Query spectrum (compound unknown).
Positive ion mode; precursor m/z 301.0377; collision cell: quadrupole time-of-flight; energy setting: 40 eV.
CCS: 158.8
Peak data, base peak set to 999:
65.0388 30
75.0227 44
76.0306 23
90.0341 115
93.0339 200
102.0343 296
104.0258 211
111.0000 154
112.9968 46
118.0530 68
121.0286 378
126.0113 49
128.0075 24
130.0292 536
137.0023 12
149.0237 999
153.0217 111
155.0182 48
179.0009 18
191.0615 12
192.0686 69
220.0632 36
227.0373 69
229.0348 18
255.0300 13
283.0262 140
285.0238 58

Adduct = [M+H]+
Formula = C15H9ClN2O3
Smiles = c1(-c2nc(-c3ccccc3Cl)no2)ccccc1C(=O)O
Name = 2-[3-(2-chlorophenyl)-1,2,4-oxadiazol-5-yl]benzoic acid
